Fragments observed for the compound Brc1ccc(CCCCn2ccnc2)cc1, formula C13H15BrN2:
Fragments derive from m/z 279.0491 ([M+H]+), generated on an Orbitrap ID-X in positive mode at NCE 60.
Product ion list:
(168.9647, 100%) C7H6Br+; (69.0444, 60%) C3H5N2+; (90.0461, 8%) C7H6+; (104.0617, 5%) C8H8+
